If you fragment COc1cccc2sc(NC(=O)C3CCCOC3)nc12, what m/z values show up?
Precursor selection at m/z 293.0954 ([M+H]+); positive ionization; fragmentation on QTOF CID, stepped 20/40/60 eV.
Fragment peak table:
111.015 3
139.010 4
166.020 42 C7H6N2OS+
178.020 4 C8H6N2OS+
181.044 100 C8H9N2OS+
193.044 13 C9H9N2OS+
207.024 2 C9H7N2O2S+
293.096 48 C14H17N2O3S+
Collision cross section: 165.5
